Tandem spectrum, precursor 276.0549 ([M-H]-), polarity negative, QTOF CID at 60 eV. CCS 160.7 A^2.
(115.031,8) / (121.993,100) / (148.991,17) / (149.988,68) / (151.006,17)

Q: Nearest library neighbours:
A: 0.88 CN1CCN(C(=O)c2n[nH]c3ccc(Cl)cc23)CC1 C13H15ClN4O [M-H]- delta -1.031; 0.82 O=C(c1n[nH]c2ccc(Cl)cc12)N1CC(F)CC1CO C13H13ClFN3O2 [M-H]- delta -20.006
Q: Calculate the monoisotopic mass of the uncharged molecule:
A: 277.0618
Q: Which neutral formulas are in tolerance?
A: C13H12ClN3O2 (+1.3 ppm), C12H17Cl2NO2 (-5.3 ppm), C11H8F5N3 (-6.0 ppm), C8H14F3NO4S (+9.4 ppm); 39 CHNOPSFCl formulas within 10 ppm
Q: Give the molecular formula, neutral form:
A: C13H12ClN3O2
Q: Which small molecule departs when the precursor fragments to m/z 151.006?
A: C6H7NO2
Q: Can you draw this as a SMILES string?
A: c1cc2[nH]nc(C(=O)N3C4COCC3C4)c2cc1Cl
Q: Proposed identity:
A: 5-chloro-3-{3-oxa-6-azabicyclo[3.1.1]heptane-6-carbonyl}-1H-indazole
